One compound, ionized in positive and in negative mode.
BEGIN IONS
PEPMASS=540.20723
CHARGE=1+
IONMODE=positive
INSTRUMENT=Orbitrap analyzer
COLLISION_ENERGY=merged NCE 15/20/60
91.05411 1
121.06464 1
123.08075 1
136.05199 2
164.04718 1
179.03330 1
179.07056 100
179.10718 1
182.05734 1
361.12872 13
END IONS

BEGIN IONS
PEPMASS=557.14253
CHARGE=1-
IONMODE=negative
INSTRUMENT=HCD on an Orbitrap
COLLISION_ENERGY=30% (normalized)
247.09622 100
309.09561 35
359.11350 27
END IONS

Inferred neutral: 522.1734 from 540.20723 as [M+NH4]+; 522.1731 from 557.14253 as [M+Cl]-
- Candidate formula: C25H30O12
- MS2 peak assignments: from the [M+NH4]+ precursor, 361.12872 C19H21O7+; 179.07056 C10H11O3+
- So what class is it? Phenylpropanoids and polyketides > Tannins
- Canonical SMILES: COC(=O)c1c(C)cc(OC(=O)c2c(C)cc(OC)cc2OC)cc1OC1OC(CO)C(O)C(O)C1O
